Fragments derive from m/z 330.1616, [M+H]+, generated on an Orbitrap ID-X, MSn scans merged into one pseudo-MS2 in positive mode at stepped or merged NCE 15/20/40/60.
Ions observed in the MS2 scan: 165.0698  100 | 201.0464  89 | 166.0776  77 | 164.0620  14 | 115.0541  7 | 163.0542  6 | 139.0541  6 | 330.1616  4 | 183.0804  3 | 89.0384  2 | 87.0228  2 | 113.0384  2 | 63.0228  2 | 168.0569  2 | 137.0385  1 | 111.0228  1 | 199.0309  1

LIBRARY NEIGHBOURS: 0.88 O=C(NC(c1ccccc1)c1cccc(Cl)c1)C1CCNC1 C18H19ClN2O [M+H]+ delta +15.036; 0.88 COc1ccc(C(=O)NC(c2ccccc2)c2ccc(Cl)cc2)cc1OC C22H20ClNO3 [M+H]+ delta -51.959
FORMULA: C20H24ClNO
GROUPS: tertiary amine, benzene ring, piperidine, aryl chloride
SMILES: Clc1ccc(C(OCCN2CCCCC2)c2ccccc2)cc1
NAME: cloperastine
